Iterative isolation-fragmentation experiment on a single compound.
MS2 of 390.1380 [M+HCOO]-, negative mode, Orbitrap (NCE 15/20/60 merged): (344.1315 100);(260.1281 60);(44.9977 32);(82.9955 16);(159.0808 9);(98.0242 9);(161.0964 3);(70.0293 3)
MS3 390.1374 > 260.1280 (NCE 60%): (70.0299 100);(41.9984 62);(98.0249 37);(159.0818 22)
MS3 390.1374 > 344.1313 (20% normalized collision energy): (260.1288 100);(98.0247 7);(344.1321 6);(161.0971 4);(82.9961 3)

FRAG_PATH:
C20H24NO5S- -(C5H6O2S)-> C15H18NO3-
C20H24NO5S- -(CH2O2)-> C19H22NO3S-
{"formula": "C19H23NO3S", "smiles": "CC(O)(CNC(=O)C1(c2ccccc2)CCOCC1)c1cccs1"}
